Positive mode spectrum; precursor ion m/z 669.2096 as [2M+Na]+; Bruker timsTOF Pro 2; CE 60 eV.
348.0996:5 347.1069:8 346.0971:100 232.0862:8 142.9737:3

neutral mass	323.1092
formula	C18H17N3OS
